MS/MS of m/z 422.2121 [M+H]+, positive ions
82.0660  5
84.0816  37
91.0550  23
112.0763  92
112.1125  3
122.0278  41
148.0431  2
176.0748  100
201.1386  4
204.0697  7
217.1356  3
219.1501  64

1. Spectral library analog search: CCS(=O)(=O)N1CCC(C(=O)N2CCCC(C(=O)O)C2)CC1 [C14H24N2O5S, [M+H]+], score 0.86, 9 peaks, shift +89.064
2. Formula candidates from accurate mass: C20H36ClNO4S (-1.3 ppm), C21H31N3O4S (+3.1 ppm), C16H29F2N7O2S (-5.5 ppm), C15H32N7O3PS (+5.5 ppm); 105 CHNOPSFCl formulas within 10 ppm
3. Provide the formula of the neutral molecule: C21H31N3O4S
4. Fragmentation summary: 219.1501 C13H19N2O+, 176.0748 C7H14NO2S+, 112.0763 C6H10NO+
5. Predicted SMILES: CCS(=O)(=O)N1CCC(C(=O)N2CCC(C(=O)NCc3ccccc3)CC2)CC1
6. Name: N-benzyl-1-[1-(ethanesulfonyl)piperidine-4-carbonyl]piperidine-4-carboxamide
7. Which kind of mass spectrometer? Bruker timsTOF Pro 2
8. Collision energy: 40 eV
9. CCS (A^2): 197.6
